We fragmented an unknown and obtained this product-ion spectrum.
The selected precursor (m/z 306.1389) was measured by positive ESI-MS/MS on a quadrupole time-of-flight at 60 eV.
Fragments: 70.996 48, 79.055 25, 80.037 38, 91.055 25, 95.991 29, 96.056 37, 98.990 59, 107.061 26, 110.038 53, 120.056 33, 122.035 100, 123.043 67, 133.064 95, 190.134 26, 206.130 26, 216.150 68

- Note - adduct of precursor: [M+H]+
- what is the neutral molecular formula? C14H19N5OS
- Resolved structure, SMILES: Cc1nnsc1C(=O)Nc1cc(CC2CCCCC2)n[nH]1
